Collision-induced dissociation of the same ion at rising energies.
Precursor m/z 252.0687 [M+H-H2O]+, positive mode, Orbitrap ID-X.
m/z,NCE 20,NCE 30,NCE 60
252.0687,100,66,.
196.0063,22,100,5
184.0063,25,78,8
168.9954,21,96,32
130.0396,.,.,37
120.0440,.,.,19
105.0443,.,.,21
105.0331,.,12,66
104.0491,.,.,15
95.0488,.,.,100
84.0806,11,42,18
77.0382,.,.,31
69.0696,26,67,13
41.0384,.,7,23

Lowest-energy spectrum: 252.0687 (C12H14NO3S+) on top. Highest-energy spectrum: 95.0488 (C6H7O+) on top.
Formula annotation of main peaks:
196.0063 C8H6NO3S+; 184.0063 C7H6NO3S+; 168.9954 C7H5O3S+; 105.0331 C7H5O+; 95.0488 C6H7O+; 84.0806 C5H10N+; 77.0382 C6H5+; 69.0696 C5H9+
What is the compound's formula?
C12H15NO4S
Output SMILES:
O=C(O)c1ccccc1S(=O)(=O)N1CCCCC1
